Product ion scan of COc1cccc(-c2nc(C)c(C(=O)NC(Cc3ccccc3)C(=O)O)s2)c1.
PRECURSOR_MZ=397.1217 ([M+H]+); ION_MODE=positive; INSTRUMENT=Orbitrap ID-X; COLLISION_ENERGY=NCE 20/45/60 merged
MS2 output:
mz 397.1219 abund 61 C21H21N2O4S+
mz 351.1159 abund 44 C20H19N2O2S+
mz 232.0426 abund 86 C12H10NO2S+
mz 206.0635 abund 16 C11H12NOS+
mz 205.0558 abund 11 C11H11NOS+
mz 204.0478 abund 17 C11H10NOS+
mz 191.0402 abund 14 C10H9NOS+
mz 163.0451 abund 13 C9H9NS+
mz 151.0213 abund 100
mz 134.0601 abund 42 C8H8NO+
mz 120.0806 abund 12 C8H10N+
mz 70.9948 abund 18
